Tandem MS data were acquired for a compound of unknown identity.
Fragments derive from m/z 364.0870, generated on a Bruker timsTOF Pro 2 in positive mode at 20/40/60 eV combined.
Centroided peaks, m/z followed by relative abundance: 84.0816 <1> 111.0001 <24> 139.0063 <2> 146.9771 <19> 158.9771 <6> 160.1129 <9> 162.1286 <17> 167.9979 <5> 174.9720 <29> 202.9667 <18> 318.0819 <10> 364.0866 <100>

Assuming [M+H]+, what neutral mass results? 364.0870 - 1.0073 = 363.0797 Da.
117 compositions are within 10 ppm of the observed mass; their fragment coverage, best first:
C14H16ClF2N3O4 0.0 ppm, 100%
C13H16F2N3O5P +0.4 ppm, 100%
C11H18F4N3O2PS +1.0 ppm, 100%
C19H19Cl2NO2 +1.2 ppm, 100%
C18H19ClNO3P +1.7 ppm, 100%
Coverage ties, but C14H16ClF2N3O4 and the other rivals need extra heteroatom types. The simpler C19H19Cl2NO2 is right (+1.2 ppm; RDBE 10).
Fragment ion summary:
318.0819 C18H18Cl2N+, loss of formic acid (or H2O + CO) (CH2O2)
202.9667 C8H5Cl2O2+, loss of C11H15N
174.9720 C7H5Cl2O+, loss of C12H15NO
162.1286 C11H16N+, loss of C8H4Cl2O2
160.1129 C11H14N+, loss of C8H6Cl2O2
146.9771 C6H5Cl2+, loss of C13H15NO2
111.0001 C6H4Cl+, loss of C13H16ClNO2
Matched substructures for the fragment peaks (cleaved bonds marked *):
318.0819 *C(c1ccc(Cl)c(Cl)c1)N1CCC(c2ccccc2)CC1
202.9667 *C(C(=O)O)c1ccc(Cl)c(Cl)c1
162.1286 *N1CCC(c2ccccc2)CC1
160.1129 *N1CCC(c2ccccc2)CC1
Record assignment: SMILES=O=C(O)C(c1ccc(Cl)c(Cl)c1)N1CCC(c2ccccc2)CC1; formula=C19H19Cl2NO2
Stereoisomers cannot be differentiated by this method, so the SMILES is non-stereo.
